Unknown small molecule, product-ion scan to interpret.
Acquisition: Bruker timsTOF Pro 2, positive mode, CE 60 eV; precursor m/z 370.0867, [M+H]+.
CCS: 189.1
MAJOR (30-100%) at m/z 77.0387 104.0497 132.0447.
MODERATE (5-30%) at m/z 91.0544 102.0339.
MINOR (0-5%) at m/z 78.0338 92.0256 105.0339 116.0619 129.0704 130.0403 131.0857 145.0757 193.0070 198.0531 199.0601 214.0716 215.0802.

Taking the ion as [M+H]+, the neutral mass is 370.0867 - 1.0073 = 369.0794 Da.
Accurate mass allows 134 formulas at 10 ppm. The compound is C18H15N3O4S (+3.0 ppm, 13 rings plus double bonds).
Here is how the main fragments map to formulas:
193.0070 C8H5N2O2S+, loss of C10H11NO2
132.0447 C8H6NO+, loss of C10H10N2O3S
104.0497 C7H6N+, loss of C11H10N2O4S
102.0339 C7H4N+, loss of C11H12N2O4S
77.0387 C6H5+, loss of C12H11N3O4S; phenyl
Structural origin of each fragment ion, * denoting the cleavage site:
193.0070 *C(=O)c1sc2ncn(*)c(=O)c2c1C
132.0447 *Cc1nc2ccccc2o1
Taken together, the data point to ethyl 3-[(1,3-benzoxazol-2-yl)methyl]-5-methyl-4-oxo-3H,4H-thieno[2,3-d]pyrimidine-6-carboxylate (C18H15N3O4S; CCOC(=O)c1sc2ncn(Cc3nc4ccccc4o3)c(=O)c2c1C).
